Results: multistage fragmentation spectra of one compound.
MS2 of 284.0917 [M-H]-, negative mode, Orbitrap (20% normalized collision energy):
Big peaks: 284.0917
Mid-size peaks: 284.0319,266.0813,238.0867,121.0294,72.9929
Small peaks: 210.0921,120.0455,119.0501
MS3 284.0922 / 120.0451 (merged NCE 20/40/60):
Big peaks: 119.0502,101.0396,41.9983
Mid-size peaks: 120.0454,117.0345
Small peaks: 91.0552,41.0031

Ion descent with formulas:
C16H14NO4-, minus C9H8O3 gives C7H6NO-
formula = C16H15NO4
class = Benzoic acids and derivatives
name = N-Benzoyl-(2R,3S)-3-phenylisoserine
smiles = O=C(NC(c1ccccc1)C(O)C(=O)O)c1ccccc1
